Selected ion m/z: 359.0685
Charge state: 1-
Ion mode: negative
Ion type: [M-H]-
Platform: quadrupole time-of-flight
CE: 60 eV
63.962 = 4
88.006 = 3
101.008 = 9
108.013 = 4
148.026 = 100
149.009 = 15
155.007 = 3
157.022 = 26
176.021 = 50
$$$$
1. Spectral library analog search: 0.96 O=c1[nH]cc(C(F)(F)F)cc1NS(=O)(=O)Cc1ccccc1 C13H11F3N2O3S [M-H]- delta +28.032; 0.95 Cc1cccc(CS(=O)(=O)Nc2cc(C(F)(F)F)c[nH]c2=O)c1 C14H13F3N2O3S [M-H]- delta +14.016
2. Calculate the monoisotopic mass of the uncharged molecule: 360.0755
3. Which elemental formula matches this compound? C15H15F3N2O3S
4. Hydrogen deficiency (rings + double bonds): 8
5. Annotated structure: c1cc(CC)ccc1CS(=O)(=O)Nc1cc(C(F)(F)F)c[nH]c1=O
